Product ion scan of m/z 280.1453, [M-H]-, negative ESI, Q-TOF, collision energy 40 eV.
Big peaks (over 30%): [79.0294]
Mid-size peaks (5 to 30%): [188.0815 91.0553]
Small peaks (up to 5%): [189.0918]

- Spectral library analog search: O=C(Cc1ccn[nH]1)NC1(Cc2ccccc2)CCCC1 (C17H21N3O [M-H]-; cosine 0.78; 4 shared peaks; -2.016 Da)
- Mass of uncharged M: 281.1528
- Formula: C17H19N3O
- Note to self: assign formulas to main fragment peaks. 188.0815 C10H10N3O-, 91.0553 C7H7-, 79.0294 C4H3N2-
- Record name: N-(1-benzylcyclopentyl)pyridazine-4-carboxamide
- Best-matching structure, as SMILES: O=C(NC1(Cc2ccccc2)CCCC1)c1ccnnc1
